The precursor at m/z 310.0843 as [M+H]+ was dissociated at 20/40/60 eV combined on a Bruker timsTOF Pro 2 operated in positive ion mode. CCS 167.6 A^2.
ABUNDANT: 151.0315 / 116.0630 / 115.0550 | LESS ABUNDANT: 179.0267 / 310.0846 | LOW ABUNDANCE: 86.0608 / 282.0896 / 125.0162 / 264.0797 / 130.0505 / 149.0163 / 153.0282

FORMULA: C15H16ClNO4
SMILES: O=C(O)C1CN(C(=O)C2(c3ccc(Cl)cc3)CC2)CCO1
